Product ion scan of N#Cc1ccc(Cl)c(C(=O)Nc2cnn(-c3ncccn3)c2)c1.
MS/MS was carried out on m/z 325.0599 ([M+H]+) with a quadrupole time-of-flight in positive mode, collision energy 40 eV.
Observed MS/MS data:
S (30-100%): 163.992
M (5-30%): 135.996	230.012
W (0-5%): 108.056	175.006	163.007	307.050	325.060
